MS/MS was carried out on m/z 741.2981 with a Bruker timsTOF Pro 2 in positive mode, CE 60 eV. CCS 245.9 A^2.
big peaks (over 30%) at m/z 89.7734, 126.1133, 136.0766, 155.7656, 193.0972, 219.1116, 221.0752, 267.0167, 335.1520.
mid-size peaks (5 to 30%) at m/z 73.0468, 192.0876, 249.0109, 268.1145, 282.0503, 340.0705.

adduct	[2M+H]+
formula	C19H19FN4O3
fragments	193.0972 C10H13N2O2+
smiles	Cc1ccc(-c2noc(C(C)Nc3cccc(OCC(N)=O)c3)n2)cc1F
